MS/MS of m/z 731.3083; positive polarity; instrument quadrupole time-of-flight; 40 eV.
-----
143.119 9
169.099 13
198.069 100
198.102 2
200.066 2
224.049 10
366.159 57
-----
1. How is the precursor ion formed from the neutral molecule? [2M+H]+
2. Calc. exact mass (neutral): 365.1506
3. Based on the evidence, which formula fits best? C18H24ClN3O3
4. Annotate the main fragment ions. 366.159 C18H25ClN3O3+; 198.069 C10H13ClNO+; 169.099 C8H13N2O2+
5. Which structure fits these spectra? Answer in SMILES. OC1CCN(C(=O)NC2CCN(C(C)=O)CC2)C1c1ccc(Cl)cc1
